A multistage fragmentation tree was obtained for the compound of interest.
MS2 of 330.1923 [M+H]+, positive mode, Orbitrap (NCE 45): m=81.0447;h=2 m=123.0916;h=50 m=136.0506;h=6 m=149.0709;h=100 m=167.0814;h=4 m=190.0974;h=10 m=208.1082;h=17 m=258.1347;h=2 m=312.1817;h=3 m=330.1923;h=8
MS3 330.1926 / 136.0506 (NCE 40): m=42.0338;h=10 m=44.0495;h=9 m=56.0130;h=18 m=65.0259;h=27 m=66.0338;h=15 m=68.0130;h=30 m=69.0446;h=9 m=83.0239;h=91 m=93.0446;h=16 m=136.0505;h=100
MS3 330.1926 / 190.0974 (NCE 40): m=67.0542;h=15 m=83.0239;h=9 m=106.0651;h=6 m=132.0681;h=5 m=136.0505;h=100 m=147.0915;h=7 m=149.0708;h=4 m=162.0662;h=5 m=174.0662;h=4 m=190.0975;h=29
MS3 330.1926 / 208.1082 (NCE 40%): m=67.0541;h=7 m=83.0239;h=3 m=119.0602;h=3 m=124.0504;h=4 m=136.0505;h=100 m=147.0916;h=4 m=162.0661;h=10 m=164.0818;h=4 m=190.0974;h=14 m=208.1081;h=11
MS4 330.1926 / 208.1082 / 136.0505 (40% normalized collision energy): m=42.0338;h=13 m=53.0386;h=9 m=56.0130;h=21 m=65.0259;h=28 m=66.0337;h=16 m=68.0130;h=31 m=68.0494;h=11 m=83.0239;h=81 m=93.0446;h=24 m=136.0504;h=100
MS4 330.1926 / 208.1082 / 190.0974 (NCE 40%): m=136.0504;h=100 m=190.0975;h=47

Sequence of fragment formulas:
C17H24N5O2+, minus C11H18N2O gives C6H6N3O+
C17H24N5O2+, minus C7H12N2O gives C10H12N3O+
C17H24N5O2+, minus C7H10N2 gives C10H14N3O2+, minus C4H8O gives C6H6N3O+
C17H24N5O2+, minus C7H10N2 gives C10H14N3O2+, minus H2O gives C10H12N3O+
Formula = C17H23N5O2
Smiles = O1CCCC(c2cc(NC(=O)c3cnc4n3CCCC4)n(C)n2)C1
